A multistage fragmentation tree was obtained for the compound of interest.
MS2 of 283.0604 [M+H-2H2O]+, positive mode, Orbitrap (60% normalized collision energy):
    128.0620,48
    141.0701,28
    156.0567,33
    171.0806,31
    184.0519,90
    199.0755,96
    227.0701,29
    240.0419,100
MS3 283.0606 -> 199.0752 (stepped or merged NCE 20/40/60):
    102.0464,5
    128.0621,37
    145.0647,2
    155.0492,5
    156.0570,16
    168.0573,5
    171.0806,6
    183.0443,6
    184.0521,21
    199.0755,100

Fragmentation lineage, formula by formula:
C16H11O5+ -(C3O3)-> C13H11O2+
1. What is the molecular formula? C16H14O7
2. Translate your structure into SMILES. COC(=O)c1cc(O)cc(O)c1C(=O)c1c(O)cc(C)cc1O
3. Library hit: methyl 2-(2,6-dihydroxy-4-methylbenzoyl)-3,5-dihydroxybenzoate
4. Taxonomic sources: Aspergillus wentii
